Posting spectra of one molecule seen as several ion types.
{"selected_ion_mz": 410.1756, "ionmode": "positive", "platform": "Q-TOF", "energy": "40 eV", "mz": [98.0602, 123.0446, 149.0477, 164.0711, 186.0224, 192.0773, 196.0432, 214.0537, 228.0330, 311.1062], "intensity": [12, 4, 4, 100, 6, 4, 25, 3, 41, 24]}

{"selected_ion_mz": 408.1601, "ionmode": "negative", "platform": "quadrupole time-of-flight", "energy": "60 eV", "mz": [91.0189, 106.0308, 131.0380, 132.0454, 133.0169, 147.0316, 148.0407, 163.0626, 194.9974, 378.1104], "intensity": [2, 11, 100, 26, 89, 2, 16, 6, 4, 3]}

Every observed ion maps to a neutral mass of 409.1683 from 410.1756 as [M+H]+; 409.1674 from 408.1601 as [M-H]-.
Question: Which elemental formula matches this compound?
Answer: C19H27N3O5S
Question: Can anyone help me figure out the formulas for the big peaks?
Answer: from the [M-H]- precursor, 148.0407 C8H6NO2-; 132.0454 C8H6NO-; 131.0380 C8H5NO-; 106.0308 C6H4NO-
Question: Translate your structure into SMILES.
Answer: COc1ccc(S(=O)(=O)N2CCCCC2C(=O)N2CCCC2)cc1NC(C)=O
Question: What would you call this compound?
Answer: N-(2-methoxy-5-{[2-(pyrrolidine-1-carbonyl)piperidin-1-yl]sulfonyl}phenyl)acetamide
